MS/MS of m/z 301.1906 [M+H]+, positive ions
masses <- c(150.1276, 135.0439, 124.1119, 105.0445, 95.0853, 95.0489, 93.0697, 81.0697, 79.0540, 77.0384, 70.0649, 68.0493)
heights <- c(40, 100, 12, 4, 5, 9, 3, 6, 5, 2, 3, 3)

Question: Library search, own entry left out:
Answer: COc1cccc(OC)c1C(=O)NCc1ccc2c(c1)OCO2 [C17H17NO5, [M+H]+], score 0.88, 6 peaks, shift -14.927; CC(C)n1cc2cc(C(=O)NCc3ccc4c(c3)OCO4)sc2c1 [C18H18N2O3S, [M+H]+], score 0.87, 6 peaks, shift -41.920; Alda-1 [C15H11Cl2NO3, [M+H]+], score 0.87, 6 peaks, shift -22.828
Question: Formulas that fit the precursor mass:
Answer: C15H28ClF3 (+0.5 ppm), C18H24N2O2 (-1.5 ppm), C13H24F4N2O (+2.8 ppm), C13H27F3N2S (-4.6 ppm); 10 CHNOPSFCl formulas within 5 ppm
Question: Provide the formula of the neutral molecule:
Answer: C18H24N2O2
Question: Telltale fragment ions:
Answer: 135.0439 = methylenedioxybenzyl or methoxybenzoyl; 77.0384 = phenyl; 70.0649 = pyrrolinium (proline/pyrrolidine immonium)
Question: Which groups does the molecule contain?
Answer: amide; methoxy; tertiary amine; benzene ring; pyrrolidine
Question: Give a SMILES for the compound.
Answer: COc1ccccc1C(=O)N1CC(N2CC3CCCC3C2)C1
Question: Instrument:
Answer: Orbitrap ID-X
Question: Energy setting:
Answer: 60% (normalized)
